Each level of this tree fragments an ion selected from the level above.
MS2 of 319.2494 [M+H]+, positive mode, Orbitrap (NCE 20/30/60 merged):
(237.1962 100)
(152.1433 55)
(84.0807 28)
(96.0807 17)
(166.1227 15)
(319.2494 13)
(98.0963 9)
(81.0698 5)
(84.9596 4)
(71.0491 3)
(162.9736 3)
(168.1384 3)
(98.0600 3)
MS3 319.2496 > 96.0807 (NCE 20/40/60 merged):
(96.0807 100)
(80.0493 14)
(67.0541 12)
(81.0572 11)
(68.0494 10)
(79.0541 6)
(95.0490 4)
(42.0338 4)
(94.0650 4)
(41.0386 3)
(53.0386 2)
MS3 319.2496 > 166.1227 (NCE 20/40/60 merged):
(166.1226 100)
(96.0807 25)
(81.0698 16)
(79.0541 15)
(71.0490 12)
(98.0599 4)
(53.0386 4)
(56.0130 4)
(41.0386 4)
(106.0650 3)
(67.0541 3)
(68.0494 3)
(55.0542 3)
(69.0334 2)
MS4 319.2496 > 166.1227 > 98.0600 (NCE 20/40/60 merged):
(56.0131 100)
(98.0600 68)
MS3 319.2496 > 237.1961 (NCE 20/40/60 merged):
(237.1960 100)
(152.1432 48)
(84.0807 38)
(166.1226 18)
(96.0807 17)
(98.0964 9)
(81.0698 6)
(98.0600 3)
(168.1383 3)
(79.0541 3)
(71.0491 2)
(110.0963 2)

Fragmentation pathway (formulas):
C18H31N4O+ -(C12H21N3O)-> C6H10N+
C18H31N4O+ -(C8H15N3)-> C10H16NO+ -(C5H8)-> C5H8NO+
C18H31N4O+ -(C4H6N2)-> C14H25N2O+
Formula	C18H30N4O
Smiles	Cc1nccn1CCCC(=O)N1CCC(CN2CCCC2)CC1
